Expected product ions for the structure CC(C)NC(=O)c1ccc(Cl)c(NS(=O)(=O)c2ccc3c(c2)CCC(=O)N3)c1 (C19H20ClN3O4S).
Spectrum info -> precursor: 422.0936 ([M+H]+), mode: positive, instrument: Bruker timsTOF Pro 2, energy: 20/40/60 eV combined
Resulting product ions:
strong (>30%): 363.0213 422.0948
medium (5-30%): 146.0605 162.0554 152.9980 118.0657 194.0276 210.0227
CCS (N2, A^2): 206.6
